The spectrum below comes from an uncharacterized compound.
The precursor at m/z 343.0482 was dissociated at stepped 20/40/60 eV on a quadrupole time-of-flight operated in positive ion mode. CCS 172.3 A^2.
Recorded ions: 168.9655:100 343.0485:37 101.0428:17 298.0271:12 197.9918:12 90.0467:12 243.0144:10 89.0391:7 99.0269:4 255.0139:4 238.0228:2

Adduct [M+H]+ -> M = 343.0482 - 1.0073 = 342.0409 Da
Allowing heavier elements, C14H19BrN2OS fits at +2.3 ppm (RDBE 6).
Subformula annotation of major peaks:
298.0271 C13H17BrNS+, loss of formamide (or NH3 + CO) (CH3NO)
255.0139 C10H12BrN2O+, loss of C4H8S
243.0144 C9H12BrN2O+, loss of C5H8S
197.9918 C8H9BrN+, loss of C6H11NOS
168.9655 C7H6Br+, loss of C7H14N2OS
101.0428 C5H9S+, loss of C9H11BrN2O
99.0269 C5H7S+, loss of C9H13BrN2O
90.0467 C7H6+, loss of C7H14BrN2OS
89.0391 C7H5+, loss of C7H15BrN2OS
Portions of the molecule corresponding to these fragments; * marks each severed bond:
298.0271 *CN(Cc1cccc(Br)c1)C1CCSCC1
255.0139 *C(*)N(CC(N)=O)Cc1cccc(Br)c1
243.0144 *N(CC(N)=O)Cc1cccc(Br)c1
197.9918 *CN(*)Cc1cccc(Br)c1
ID: NC(=O)CN(Cc1cccc(Br)c1)C1CCSCC1  FORMULA: C14H19BrN2OS
